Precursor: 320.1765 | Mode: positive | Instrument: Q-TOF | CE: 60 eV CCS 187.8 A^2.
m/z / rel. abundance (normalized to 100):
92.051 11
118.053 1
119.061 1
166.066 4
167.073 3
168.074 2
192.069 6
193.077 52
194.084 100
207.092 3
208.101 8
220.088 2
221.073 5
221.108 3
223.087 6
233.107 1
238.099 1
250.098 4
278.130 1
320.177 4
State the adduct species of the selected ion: [M+H]+. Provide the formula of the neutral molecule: C20H21N3O. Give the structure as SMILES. O=C(c1ccc(-n2cnc3ccccc32)cc1)N1CCCCCC1.
